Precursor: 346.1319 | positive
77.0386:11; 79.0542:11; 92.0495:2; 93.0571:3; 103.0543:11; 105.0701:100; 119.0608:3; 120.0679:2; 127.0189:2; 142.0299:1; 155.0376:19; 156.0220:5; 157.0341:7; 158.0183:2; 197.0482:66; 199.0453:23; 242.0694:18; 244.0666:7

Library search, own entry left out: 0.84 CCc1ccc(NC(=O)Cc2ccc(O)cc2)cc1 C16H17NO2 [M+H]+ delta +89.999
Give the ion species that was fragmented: [M+H]+
Write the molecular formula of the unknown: C18H20ClN3O2
Determine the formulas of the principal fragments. 242.0694 C10H13ClN3O2+, 197.0482 C9H10ClN2O+, 155.0376 C7H8ClN2+, 105.0701 C8H9+, 77.0386 C6H5+
Which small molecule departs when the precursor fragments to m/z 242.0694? C8H8
Which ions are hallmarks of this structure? 77.0386 = phenyl
In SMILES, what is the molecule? CC(=O)Nc1ccc(NCC(=O)NC(C)c2ccccc2)c(Cl)c1
MS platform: Bruker timsTOF Pro 2
Which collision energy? 20/40/60 eV combined
Collision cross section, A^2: 189.6
